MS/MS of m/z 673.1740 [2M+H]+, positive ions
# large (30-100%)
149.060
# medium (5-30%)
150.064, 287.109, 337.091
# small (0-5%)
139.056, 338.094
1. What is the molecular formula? C17H17FO4S
2. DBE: 9
3. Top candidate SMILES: c1cc(F)cc(CS(=O)Cc2cccc3c2OCCO3)c1OC
4. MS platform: Bruker timsTOF Pro 2
5. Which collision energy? 40 eV
6. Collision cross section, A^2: 242.9
